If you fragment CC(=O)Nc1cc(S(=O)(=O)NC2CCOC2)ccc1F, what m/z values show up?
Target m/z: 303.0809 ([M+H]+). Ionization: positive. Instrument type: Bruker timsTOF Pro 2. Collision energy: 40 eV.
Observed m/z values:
peak 70.0650 I=2.5 "C4H8N+"
peak 83.0292 I=4.6
peak 90.0346 I=11.7
peak 110.0406 I=100.0 "C6H5FN+"
peak 111.0247 I=4.3
peak 124.0562 I=3.0 "C7H7FN+"
peak 152.0512 I=39.6 "C8H7FNO+"
peak 158.0069 I=11.2 "C6H5FNOS+"
CCS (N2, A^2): 160.3
